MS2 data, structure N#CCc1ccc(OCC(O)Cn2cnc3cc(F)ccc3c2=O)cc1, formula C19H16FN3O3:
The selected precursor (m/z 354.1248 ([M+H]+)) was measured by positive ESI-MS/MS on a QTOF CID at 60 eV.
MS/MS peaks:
165.047 [100]
148.020 [33]
138.036 [29]
150.036 [19]
147.036 [16]
110.040 [15]
116.050 [13]
122.040 [12]
107.049 [8]
89.039 [7]
120.025 [6]
131.050 [5]
83.029 [4]
91.054 [4]
95.029 [4]
CCS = 172.8
